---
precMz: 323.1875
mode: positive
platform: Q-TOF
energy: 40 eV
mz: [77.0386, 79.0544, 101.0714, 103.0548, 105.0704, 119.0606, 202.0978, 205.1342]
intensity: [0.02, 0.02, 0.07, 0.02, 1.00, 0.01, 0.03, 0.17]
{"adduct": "[M+H]+", "precursor_ion": "C19H23N4O+", "formula": "C19H22N4O", "smiles": "Cc1ccccc1CNC(=O)NCCCn1cnc2ccccc21", "name": "3-[3-(1H-1,3-benzodiazol-1-yl)propyl]-1-[(2-methylphenyl)methyl]urea"}
